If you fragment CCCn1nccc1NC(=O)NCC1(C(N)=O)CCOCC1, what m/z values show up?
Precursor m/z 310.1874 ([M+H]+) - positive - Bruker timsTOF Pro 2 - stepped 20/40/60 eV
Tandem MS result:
152.082 / 100
110.035 / 76
159.114 / 52
142.087 / 39
84.056 / 12
293.161 / 7
82.040 / 7
126.103 / 6
CCS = 173.2
